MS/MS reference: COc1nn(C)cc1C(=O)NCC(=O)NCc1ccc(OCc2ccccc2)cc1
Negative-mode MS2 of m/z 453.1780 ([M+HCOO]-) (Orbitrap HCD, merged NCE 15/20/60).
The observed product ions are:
mass/charge I assignment
44.9977 100
120.0455 13 C7H6NO-
407.1712 10 C22H23N4O4-
118.0300 7 C7H4NO-
